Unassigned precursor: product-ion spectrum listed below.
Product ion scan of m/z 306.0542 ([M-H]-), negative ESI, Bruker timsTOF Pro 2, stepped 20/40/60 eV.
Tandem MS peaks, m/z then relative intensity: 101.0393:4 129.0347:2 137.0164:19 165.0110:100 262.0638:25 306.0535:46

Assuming [M-H]-, subtracting the adduct gives 306.0542 + 1.0073 = 307.0615 Da for the neutral.
formula_candidates=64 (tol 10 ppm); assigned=C15H14ClNO4; error=+1.1 ppm; rdbe=9
Diagnostic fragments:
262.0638 C14H13ClNO2-, loss of carbon dioxide (CO2)
165.0110 C9H6ClO-, loss of C6H7NO3
137.0164 C8H6Cl-, loss of C7H7NO4
101.0393 C8H5-, loss of C7H8ClNO4
Rough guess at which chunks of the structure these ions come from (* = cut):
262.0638 *C1CCN(C(=O)c2oc3ccc(Cl)cc3c2C)C1
165.0110 *c1oc2ccc(Cl)cc2c1C
Spectrum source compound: Cc1c(C(=O)N2CCC(C(=O)O)C2)oc2ccc(Cl)cc12, C15H14ClNO4.
